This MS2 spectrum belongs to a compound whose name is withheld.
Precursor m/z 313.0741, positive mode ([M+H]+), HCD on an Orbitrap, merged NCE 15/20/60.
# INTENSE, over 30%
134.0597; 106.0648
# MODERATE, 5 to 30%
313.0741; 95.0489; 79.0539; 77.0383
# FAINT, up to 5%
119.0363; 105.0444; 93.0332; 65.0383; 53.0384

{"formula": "C17H13ClN2O2", "groups": "carbamate; benzene ring; pyridine; aryl chloride", "smiles": "CN(C(=O)Oc1ccnc2cc(Cl)ccc12)c1ccccc1"}
